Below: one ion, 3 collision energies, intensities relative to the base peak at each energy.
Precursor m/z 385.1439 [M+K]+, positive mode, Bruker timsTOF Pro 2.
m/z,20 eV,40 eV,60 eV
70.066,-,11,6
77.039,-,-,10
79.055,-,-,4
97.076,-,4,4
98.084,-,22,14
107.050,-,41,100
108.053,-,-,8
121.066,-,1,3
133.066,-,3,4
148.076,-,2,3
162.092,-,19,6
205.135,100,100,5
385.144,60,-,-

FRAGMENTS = 98.084 C5H10N2+, 70.066 C4H8N+
FORMULA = C18H23FN4O2
SMILES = CC(C)NC(=O)N1CCN(Cc2coc(-c3ccc(F)cc3)n2)CC1
